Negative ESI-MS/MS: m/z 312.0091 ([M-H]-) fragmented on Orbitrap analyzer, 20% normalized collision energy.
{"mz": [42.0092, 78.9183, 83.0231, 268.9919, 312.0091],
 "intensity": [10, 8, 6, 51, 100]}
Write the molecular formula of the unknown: C10H12BrN5O2. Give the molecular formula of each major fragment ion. 83.0231 CHN5-, 78.9183 Br-. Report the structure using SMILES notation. COc1cc(CNc2nn[nH]n2)cc(Br)c1OC.
